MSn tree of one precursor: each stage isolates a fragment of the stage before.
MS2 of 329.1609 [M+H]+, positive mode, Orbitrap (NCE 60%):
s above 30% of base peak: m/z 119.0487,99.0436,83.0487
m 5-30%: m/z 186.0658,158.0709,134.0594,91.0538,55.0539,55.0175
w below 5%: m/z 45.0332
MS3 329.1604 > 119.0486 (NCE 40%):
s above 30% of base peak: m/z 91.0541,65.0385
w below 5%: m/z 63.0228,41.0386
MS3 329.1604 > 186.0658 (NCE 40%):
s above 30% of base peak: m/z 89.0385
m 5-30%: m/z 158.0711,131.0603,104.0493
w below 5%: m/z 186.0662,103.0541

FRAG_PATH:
C17H21N4O3+ -(C9H14N4O2)-> C8H7O+
C17H21N4O3+ -(C7H13NO2)-> C10H8N3O+
What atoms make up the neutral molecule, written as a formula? C17H20N4O3. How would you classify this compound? Organoheterocyclic compounds / Piperidines. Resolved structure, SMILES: O=C(c1cccc(Cn2cncn2)c1)N1CCC2(CC1)OCCO2. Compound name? 8-{3-[(1H-1,2,4-TRIAZOL-1-YL)METHYL]BENZOYL}-1,4-DIOXA-8-AZASPIRO[4.5]DECANE.
